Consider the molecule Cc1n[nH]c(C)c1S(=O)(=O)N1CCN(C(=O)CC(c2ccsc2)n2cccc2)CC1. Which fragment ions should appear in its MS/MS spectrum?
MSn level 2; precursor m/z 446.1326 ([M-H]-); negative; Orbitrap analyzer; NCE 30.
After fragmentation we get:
m/e	Relative
66.034	261
158.014	87
379.089	999
